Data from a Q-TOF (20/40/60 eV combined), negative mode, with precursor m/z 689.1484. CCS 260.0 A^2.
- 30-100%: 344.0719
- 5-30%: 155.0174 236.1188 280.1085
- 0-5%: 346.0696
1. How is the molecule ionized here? [2M-H]-
2. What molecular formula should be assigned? C16H15N3O4S
3. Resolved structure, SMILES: O=S(=O)(Nc1ccc2c(C)n[nH]c2c1)c1ccc(C(=O)O)c(C)c1
